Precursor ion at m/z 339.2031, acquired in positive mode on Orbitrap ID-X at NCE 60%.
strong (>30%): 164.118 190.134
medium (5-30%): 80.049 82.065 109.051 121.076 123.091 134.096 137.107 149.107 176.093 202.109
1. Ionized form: [M+H]+
2. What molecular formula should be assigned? C17H22N8
3. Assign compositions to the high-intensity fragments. 202.109 C10H12N5+, 190.134 C11H16N3+, 176.093 C8H10N5+, 164.118 C9H14N3+, 149.107 C9H13N2+, 123.091 C7H11N2+, 121.076 C7H9N2+
4. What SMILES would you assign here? Cc1cc(N2CCN(c3nc(C)nc(C)c3C)CC2)n2ncnc2n1
